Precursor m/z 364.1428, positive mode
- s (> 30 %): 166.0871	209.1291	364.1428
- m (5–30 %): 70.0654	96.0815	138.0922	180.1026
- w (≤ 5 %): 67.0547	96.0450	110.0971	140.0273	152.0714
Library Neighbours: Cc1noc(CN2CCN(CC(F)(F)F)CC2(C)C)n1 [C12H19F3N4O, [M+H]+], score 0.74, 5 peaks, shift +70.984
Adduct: [M+H]+
Neutral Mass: 363.1350
Formula: C18H22ClN3O3
Fragments: 209.1291 C11H17N2O2+, 180.1026 C10H14NO2+, 166.0871 C9H12NO2+, 138.0922 C8H12NO+, 96.0815 C6H10N+
Smiles: O=C(CN1CCC(N2C(=O)CCCC2=O)CC1)Nc1ccc(Cl)cc1
Instrument: Bruker timsTOF Pro 2
Collision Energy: 20/40/60 eV combined
Ccs: 195.3
